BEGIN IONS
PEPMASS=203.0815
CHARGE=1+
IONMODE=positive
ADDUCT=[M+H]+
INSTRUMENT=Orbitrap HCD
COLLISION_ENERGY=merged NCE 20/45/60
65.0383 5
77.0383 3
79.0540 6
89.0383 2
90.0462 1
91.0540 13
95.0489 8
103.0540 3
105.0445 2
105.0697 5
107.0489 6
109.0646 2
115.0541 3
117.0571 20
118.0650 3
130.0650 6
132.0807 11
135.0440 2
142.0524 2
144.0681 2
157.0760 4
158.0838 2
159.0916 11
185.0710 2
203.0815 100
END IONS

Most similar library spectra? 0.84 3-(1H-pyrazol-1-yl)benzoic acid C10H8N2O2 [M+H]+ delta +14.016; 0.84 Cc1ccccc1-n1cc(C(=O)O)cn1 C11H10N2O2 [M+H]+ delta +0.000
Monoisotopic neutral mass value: 202.0742
What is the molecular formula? C11H10N2O2
Marker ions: 77.0383 = phenyl
Can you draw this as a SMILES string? Cc1cc(C(=O)O)ccc1-n1cccn1
